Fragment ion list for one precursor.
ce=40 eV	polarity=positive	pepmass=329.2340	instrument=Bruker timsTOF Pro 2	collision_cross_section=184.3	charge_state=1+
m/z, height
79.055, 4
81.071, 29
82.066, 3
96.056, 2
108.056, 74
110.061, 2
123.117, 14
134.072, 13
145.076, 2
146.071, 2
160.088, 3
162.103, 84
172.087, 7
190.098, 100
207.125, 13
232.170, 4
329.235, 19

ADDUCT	[M+H]+
FORMULA	C19H28N4O
RDBE	8
SMILES	CC(NC(=O)C1CCN(c2cnccn2)CC1)C1CC2CCC1C2
NAME	N-(1-{bicyclo[2.2.1]heptan-2-yl}ethyl)-1-(pyrazin-2-yl)piperidine-4-carboxamide
